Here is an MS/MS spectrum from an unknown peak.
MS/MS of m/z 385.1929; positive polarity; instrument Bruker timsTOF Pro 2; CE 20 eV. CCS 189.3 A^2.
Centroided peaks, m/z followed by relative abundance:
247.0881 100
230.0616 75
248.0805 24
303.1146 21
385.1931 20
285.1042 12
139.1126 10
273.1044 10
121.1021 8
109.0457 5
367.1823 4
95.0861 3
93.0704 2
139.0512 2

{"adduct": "[M+H]+", "formula": "C22H25FN2O3", "name": "2-[(2-fluorophenyl)methoxy]-N-{6-oxaspiro[4.5]decan-9-yl}pyridine-3-carboxamide", "smiles": "O=C(NC1CCOC2(CCCC2)C1)c1cccnc1OCc1ccccc1F"}
